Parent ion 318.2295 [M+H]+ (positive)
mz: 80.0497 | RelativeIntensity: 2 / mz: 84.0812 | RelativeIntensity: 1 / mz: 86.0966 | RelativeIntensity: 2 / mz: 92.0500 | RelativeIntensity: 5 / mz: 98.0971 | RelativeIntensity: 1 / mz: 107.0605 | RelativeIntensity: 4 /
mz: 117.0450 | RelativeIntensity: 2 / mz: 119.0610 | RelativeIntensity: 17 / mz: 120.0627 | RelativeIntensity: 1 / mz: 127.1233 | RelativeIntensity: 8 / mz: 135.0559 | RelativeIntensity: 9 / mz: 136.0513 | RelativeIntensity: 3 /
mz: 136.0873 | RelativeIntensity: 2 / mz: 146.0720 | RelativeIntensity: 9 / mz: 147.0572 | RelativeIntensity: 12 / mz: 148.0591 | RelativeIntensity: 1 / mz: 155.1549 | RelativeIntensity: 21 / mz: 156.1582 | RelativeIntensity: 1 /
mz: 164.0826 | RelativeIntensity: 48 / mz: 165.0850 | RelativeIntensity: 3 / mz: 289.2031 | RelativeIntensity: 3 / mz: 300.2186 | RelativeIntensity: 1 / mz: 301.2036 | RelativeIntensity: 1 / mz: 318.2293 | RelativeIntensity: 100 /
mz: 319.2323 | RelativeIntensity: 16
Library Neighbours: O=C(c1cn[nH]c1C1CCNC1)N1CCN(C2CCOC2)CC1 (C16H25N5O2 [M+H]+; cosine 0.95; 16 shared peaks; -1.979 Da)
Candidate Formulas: C14H28FN5O2 (-1.5 ppm), C17H27N5O (+2.1 ppm), C17H35NS2 (+3.6 ppm); 8 CHNOPSFCl formulas within 10 ppm
Formula: C17H27N5O
Fragments: 164.0826 C8H10N3O+; 155.1549 C9H19N2+; 147.0572 C8H7N2O+; 135.0559 C7H7N2O+; 119.0610 C7H7N2+
Smiles: c1(C2CCNC2)[nH]ncc1C(=O)N1CCC(N2CCCCC2)C1
Instrument: Bruker timsTOF Pro 2
Collision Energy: 20/40/60 eV combined
Ccs: 183.2
